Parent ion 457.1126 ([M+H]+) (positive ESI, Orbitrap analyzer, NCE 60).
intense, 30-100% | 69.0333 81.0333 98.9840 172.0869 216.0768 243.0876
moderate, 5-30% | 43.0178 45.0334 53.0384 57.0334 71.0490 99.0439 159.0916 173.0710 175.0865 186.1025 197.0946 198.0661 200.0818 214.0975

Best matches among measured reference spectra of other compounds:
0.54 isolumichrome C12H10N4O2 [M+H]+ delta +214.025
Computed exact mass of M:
456.1046
Formulas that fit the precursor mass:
C14H22FN4O10P (-1.0 ppm), C17H21N4O9P (+1.6 ppm), C11H24Cl2F2N8O3S (+3.5 ppm), C17H24ClF3N4OS2 (+4.6 ppm), C13H27ClFN2O10P (-5.0 ppm); 185 CHNOPSFCl formulas within 5 ppm
What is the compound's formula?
C17H21N4O9P
Ring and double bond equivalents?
10
Q: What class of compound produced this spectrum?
Nucleosides, nucleotides, and analogues / Flavin nucleotides
What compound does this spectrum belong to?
flavin mononucleotide
Which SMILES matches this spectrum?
Cc1cc2nc3c(=O)[nH]c(=O)nc-3n(CC(O)C(O)C(O)COP(=O)(O)O)c2cc1C
Has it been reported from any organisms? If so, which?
Homo sapiens
